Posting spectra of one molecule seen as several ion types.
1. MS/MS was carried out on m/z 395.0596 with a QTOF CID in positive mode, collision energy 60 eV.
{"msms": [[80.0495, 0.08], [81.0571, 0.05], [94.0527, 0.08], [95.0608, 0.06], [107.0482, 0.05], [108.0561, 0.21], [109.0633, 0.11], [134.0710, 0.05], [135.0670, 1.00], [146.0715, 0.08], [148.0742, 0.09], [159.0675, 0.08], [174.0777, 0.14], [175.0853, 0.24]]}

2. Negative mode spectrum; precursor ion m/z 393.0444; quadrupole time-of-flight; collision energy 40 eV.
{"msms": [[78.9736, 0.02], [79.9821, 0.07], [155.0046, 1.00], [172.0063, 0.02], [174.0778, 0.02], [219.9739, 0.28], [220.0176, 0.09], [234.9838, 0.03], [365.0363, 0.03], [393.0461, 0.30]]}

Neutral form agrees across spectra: 394.0523 from 395.0596 as [M+H]+, 394.0517 from 393.0444 as [M-H]-.
Question: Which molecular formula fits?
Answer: C14H14N6O4S2
Question: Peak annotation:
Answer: from the [M-H]- precursor, 234.9838 C6H7N2O4S2-; 219.9739 C6H6NO4S2-; 79.9821 H2NO2S-
Question: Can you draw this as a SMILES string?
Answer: O=S(N)(=O)c1cccc(S(=O)(=O)Nc2ccnn2-c2ccc(C)nn2)c1
